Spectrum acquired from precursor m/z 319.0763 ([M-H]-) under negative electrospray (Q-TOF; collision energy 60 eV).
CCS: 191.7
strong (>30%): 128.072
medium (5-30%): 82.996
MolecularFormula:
C15H16N2O4S
Which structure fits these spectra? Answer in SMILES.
O=C(O)C1CCCCN1C(=O)Cc1coc(-c2cccs2)n1
Name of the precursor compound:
(2R)-1-{2-[2-(thiophen-2-yl)-1,3-oxazol-4-yl]acetyl}piperidine-2-carboxylic acid
